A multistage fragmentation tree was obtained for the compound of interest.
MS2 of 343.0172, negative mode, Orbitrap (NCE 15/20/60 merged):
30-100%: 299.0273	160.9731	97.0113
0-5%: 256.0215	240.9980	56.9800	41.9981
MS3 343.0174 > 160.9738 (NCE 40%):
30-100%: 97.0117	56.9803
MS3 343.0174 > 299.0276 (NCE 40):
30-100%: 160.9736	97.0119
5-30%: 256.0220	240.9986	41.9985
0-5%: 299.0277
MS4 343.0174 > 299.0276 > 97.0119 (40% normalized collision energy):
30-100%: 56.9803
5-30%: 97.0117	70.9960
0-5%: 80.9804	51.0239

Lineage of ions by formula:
C11H11N4O5S2- -(C6H6N4O3)-> C5H5O2S2-
C11H11N4O5S2- -(CO2)-> C10H11N4O3S2- -(C5H6N4O3S)-> C5H5S-
{"adduct": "[M-H]-", "formula": "C11H12N4O5S2", "smiles": "Cc1cc(S(=O)(=O)Nc2cnn(CC(N)=O)c2)sc1C(=O)O"}
